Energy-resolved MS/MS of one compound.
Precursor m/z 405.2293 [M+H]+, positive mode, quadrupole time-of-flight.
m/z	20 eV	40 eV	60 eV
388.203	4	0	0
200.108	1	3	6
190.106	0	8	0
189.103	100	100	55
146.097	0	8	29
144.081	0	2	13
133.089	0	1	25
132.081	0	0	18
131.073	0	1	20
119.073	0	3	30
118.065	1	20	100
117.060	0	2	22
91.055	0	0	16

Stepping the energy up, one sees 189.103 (C11H13N2O+) lose its lead to 118.065 (C8H8N+).
fragments	189.103 C11H13N2O+; 146.097 C10H12N+; 144.081 C10H10N+; 133.089 C9H11N+; 132.081 C9H10N+; 131.073 C9H9N+; 119.073 C8H9N+; 118.065 C8H8N+
formula	C24H28N4O2
smiles	CC(NC(=O)c1cc2cc(C(C)(C)C)ccc2[nH]1)c1cccc(N2CCNC2=O)c1
